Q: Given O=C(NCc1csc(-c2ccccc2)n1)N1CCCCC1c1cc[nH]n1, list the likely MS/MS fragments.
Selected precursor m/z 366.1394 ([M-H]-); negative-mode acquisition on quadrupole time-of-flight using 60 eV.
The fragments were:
strong (>30%): 150.104 [C8H12N3-]
medium (5-30%): 67.030 [C3H3N2-] 93.046 [C5H5N2-] 148.088 [C8H10N3-]
weak (<5%): 106.054 [C6H6N2-] 120.057 [C6H6N3-]
Collision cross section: 203.6
